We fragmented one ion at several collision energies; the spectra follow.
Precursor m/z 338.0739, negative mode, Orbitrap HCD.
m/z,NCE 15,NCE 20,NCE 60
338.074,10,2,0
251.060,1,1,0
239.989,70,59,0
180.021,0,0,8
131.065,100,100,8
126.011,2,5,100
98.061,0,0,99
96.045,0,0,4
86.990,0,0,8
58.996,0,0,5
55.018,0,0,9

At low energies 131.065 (C5H11N2S-) dominates the spectrum; 126.011 (C6H5ClN-) does so at high energies.
{"adduct": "[M-H]-", "fragments": "239.989 C10H7ClNO2S-; 131.065 C5H11N2S-; 126.011 C6H5ClN-; 98.061 C5H8NO-", "formula": "C15H18ClN3O2S", "smiles": "c1(NC(=O)C2CC(=O)N(CC)C(=NCC)S2)ccc(Cl)cc1", "name": "(2Z)-N-(4-chlorophenyl)-3-ethyl-2-(ethylimino)-4-oxo-1,3-thiazinane-6-carboxamide"}
